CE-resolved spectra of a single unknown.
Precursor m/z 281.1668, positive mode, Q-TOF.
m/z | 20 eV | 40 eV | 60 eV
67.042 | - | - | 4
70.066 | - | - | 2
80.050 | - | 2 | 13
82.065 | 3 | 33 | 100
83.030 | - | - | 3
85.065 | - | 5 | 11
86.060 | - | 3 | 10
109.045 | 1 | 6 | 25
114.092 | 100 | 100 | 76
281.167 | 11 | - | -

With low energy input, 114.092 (C6H12NO+) is the prominent product ion; with high energy input, 82.065 (C5H8N+) is.
ADDUCT: [M+H]+
FORMULA: C15H21FN2O2
SMILES: COCC1(C(=O)N(C)Cc2ccccc2F)CCCN1
